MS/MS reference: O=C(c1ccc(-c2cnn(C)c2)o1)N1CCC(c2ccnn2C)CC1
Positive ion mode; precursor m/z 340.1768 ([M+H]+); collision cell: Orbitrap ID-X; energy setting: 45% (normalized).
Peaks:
55.0542 3% C4H7+ / 119.0601 100% C7H7N2+ / 149.0696 4% / 151.0991 5% C9H13NO+ / 162.0773 7% / 174.0775 12% / 175.0503 79% C9H7N2O2+ / 188.0930 8% / 189.1009 3% / 190.1087 24% / 216.1246 18% / 230.1403 4% / 232.1560 14% / 298.1297 3% C15H16N5O2+ / 340.1767 3% C18H22N5O2+
